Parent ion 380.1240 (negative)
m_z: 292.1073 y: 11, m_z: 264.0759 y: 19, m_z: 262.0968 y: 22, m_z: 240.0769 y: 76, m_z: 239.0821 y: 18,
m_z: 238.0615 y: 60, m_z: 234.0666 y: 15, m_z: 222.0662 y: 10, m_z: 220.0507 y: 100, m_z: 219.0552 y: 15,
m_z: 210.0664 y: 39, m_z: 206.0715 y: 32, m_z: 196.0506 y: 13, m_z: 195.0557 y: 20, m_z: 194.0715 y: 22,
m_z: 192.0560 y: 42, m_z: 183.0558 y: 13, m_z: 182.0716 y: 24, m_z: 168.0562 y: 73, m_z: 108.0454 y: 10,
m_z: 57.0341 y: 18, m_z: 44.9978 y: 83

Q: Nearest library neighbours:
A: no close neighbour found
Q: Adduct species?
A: [M+HCOO]-
Q: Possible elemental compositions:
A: C13H18N7O2P (-0.5 ppm), C17H19F2N3S (-2.9 ppm), C19H17N3O3 (-3.6 ppm), C11H24ClF2N3O2S (+3.6 ppm), C7H14F5N9O (+4.9 ppm); 30 CHNOPSFCl formulas within 5 ppm
Q: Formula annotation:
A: C19H17N3O3
Q: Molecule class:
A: Organoheterocyclic compounds > Diazanaphthalenes > Benzodiazines
Q: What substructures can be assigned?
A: alcohol; benzene ring; furan; pyrimidine
Q: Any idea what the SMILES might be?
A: Cc1ccc(CNc2ncnc3ccc(-c4ccc(CO)o4)cc23)o1
Q: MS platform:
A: Orbitrap ID-X
Q: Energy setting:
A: NCE 60
